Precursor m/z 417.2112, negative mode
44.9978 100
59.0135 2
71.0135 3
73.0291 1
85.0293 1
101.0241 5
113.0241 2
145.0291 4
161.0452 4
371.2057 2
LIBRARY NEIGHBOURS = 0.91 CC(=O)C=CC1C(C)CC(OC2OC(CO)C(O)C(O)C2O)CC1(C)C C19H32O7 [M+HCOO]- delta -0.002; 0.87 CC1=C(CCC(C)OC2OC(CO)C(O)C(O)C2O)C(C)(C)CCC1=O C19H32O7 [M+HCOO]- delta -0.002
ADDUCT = [M+HCOO]-
NEUTRAL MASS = 372.2148
CANDIDATE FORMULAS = C16H24N10O (-1.2 ppm), C14H34FN4O2PS (+1.6 ppm), C23H32O2S (+1.9 ppm), C10H29ClN10O3 (+4.7 ppm), C19H32O7 (-4.9 ppm); 25 CHNOPSFCl formulas within 5 ppm
FORMULA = C19H32O7
PRECURSOR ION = C20H33O9-
CLASS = Fatty Acyls / Fatty acyl glycosides
NP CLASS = Terpenoids > Apocarotenoids
SMILES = CC1=CC(=O)CC(C)(C)C1CCC(C)OC1OC(CO)C(O)C(O)C1O
NAME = 3,5,5-Trimethyl-4-[3-(beta-D-glucopyranosyloxy)butyl]-2-cyclohexene-1-one
REPORTED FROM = Epimedium sagittatum, Epimedium grandiflorum
INSTRUMENT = Orbitrap ID-X
COLLISION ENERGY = 30% (normalized)
